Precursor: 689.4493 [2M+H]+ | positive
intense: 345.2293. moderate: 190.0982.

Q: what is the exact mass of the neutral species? 344.2212. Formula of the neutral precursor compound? C19H28N4O2. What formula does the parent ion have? C38H57N8O4+. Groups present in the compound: amide, pyridine, pyrazole. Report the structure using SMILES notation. Cc1nc2c(c(C)c1CCC(=O)N1CCCCC(C)C1)c(=O)[nH]n2C. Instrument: Bruker timsTOF Pro 2. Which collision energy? 20/40/60 eV combined. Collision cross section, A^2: 257.7.
